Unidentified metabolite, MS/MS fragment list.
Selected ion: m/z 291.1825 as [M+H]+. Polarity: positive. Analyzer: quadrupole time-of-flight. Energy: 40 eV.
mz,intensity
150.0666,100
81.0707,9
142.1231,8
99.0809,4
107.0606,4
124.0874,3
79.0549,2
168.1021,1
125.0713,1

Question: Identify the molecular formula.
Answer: C15H22N4O2
Question: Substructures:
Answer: urea, morpholine
Question: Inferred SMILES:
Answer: Cc1cc(NC(=O)N2CCOC3(CCCC3)C2)nnc1C
Question: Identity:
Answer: N-(5,6-dimethylpyridazin-3-yl)-6-oxa-9-azaspiro[4.5]decane-9-carboxamide
